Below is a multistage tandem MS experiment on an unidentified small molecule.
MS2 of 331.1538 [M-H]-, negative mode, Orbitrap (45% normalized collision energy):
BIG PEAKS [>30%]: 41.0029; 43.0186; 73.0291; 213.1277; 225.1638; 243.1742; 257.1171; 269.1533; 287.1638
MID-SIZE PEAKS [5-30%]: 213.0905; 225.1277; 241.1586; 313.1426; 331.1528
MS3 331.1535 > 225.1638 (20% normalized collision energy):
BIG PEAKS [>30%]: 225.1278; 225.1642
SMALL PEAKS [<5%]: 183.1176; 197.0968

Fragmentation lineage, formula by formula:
C19H23O5- -(C2H2O5)-> C17H21-
From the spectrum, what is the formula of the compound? C19H24O5. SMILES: C=C1CC23CC1CCC2C12CCC(O)C(C)(C(=O)O1)C2C3C(=O)O. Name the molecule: Gibberellin A4. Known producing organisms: Pisum sativum, Pinus sylvestris and 20 more.
